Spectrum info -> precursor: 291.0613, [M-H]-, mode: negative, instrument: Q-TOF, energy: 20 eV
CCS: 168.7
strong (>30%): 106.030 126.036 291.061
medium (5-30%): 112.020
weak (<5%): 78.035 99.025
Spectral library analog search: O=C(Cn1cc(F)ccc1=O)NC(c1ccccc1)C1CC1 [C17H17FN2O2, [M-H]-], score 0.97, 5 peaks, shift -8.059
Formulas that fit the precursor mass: C14H13FN2O2S (+1.4 ppm), C9H16F4N2S2 (-1.8 ppm), C8H16Cl2F2N4O (+5.7 ppm); 56 CHNOPSFCl formulas within 10 ppm
Chemical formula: C14H13FN2O2S
Assign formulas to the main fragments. 126.036 C6H5FNO-, 112.020 C8H2N-, 106.030 C6H4NO-, 78.035 C5H4N-
Unsaturation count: 9
Report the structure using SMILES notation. CSc1cccc(NC(=O)Cn2cc(F)ccc2=O)c1
